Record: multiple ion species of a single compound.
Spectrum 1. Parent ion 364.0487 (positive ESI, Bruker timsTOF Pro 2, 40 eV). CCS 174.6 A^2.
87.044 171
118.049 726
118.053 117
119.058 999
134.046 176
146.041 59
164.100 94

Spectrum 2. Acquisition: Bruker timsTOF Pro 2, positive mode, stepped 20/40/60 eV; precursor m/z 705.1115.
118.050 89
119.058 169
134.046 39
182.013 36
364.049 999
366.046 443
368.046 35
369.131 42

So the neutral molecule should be 341.0595 from 364.0487 as [M+Na]+, 341.0611 from 705.1115 as [2M+Na]+.
Q: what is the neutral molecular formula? C14H16ClN3O3S. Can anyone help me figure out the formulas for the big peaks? from the [2M+Na]+ precursor, 364.049 C14H16ClN3NaO3S+, 119.058 C5H8N2Na+. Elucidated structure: Cc1nc(S(=O)(=O)N2CC(C)Oc3c(Cl)cccc32)cn1C. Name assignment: 8-chloro-4-[(1,2-dimethyl-1H-imidazol-4-yl)sulfonyl]-2-methyl-3,4-dihydro-2H-1,4-benzoxazine.
